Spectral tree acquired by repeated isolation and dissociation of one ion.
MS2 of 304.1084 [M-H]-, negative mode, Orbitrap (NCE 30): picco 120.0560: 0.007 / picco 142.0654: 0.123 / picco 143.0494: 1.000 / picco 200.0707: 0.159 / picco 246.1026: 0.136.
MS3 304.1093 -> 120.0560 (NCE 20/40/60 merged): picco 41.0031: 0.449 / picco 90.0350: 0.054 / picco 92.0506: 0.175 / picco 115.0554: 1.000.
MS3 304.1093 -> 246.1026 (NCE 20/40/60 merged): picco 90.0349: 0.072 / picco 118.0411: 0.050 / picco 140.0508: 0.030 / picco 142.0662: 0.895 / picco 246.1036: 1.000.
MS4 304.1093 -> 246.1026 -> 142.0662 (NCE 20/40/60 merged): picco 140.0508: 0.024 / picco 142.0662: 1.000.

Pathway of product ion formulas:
C18H14N3O2- -(C12H8O2)-> C6H6N3-
C18H14N3O2- -(C2H2O2)-> C16H12N3-
Question: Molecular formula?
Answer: C18H15N3O2
Question: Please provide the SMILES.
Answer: c1ccc2ccccc2c1OCC(=O)NN=Cc1cccnc1
